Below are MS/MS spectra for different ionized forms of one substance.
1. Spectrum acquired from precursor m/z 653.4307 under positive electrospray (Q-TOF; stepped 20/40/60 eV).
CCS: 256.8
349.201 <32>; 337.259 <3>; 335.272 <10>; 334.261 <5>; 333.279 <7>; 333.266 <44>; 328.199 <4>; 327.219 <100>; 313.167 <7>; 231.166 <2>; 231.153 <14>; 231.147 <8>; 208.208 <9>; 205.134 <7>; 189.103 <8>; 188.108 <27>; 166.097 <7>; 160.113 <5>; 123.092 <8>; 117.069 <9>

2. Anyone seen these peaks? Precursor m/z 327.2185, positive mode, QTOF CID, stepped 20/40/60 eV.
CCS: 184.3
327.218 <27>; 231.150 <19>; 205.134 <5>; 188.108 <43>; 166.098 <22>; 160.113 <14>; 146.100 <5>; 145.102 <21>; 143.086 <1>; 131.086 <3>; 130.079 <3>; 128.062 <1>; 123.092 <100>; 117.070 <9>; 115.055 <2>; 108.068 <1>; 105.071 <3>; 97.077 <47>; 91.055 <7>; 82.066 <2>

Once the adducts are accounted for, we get 326.2117 from 653.4307 as [2M+H]+, 326.2112 from 327.2185 as [M+H]+.
Question: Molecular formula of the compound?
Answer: C19H26N4O
Question: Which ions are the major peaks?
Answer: from the [M+H]+ precursor, 188.108 C12H14NO+; 166.098 C8H12N3O+; 145.102 C11H13+; 123.092 C7H11N2+; 97.077 C5H9N2+
Question: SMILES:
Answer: Cc1c(C(C)NC(=O)N2CCC(c3ccccc3)C2C)cnn1C
